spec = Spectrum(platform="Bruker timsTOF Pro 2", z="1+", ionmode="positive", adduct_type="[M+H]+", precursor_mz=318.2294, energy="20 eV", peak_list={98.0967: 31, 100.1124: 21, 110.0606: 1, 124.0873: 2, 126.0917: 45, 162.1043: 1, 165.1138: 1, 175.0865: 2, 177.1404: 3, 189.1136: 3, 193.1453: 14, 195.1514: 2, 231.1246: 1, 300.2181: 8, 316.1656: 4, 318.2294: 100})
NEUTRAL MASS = 317.2216
PRECURSOR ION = C17H28N5O+
FRAGMENTS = 300.2181 C17H26N5+; 193.1453 C10H17N4+; 177.1404 C11H17N2+; 126.0917 C7H12NO+; 100.1124 C6H14N+; 98.0967 C6H12N+
NEUTRAL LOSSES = H2O (water) to 300.2181
FORMULA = C17H27N5O
RDBE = 7
GROUPS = amide, tertiary amine, pyrrolidine, pyrimidine
SMILES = CCN(CC(=O)N1CCC(N(C)Cc2ncccn2)C1)C1CC1
